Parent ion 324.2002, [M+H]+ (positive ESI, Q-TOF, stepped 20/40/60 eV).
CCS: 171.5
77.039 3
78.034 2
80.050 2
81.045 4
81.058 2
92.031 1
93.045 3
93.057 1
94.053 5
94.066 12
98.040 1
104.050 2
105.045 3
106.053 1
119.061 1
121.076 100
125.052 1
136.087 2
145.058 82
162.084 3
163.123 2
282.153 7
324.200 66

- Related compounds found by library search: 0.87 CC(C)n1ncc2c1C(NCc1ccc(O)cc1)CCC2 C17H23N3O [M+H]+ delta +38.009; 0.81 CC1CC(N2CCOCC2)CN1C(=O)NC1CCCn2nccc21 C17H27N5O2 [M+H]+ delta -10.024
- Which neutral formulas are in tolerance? C11H29N7S2 (+1.0 ppm), C13H24F3N5O (-1.1 ppm), C16H23F2N5 (+2.4 ppm), C11H26FN7OS (+7.9 ppm), C15H25N5O3 (-8.7 ppm); 16 CHNOPSFCl formulas within 10 ppm
- Formula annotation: C16H23F2N5
- Identify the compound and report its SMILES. CC(C)n1ncc2c1C(NCc1cnn(CC(F)F)c1)CCC2
